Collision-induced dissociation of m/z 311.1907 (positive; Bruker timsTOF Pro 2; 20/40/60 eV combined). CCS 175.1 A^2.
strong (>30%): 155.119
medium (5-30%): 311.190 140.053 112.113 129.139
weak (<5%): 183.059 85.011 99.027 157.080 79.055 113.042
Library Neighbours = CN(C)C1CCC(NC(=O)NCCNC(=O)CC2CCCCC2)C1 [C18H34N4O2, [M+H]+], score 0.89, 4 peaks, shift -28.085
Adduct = [M+H]+
Formula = C15H26N4OS
Groups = tertiary amine, urea, thiazole
Smiles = CC(C)c1csc(CNC(=O)NC2CCC(N(C)C)C2)n1
